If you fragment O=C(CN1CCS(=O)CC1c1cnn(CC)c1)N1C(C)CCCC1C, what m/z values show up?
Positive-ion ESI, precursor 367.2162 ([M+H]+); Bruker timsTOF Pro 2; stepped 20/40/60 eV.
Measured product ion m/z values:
# BIG PEAKS
245.132, 183.150, 112.113, 367.217
# MID-SIZE PEAKS
126.129, 197.166, 114.128, 271.148
# SMALL PEAKS
169.135
